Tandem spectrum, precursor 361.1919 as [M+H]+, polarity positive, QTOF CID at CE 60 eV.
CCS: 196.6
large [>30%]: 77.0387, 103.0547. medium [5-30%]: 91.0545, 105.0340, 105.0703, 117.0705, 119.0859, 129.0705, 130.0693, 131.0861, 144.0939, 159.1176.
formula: C23H24N2O2
smiles: CC(C)c1cccc2c1CCN(C(=O)Cc1coc(-c3ccccc3)n1)C2
